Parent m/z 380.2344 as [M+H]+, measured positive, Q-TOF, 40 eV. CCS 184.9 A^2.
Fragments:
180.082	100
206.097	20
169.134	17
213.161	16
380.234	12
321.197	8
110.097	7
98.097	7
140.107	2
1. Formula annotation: C23H29N3O2
2. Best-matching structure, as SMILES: C1CC(CNC(C)=O)CCN1CC(O)Cn1c2ccccc2c2ccccc21
